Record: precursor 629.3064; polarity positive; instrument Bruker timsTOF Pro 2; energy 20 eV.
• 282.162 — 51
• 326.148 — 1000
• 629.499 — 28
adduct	[2M+Na]+
neutral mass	303.1583
formula	C16H21N3O3
fragments	326.148 C16H21N3NaO3+
rdbe	8
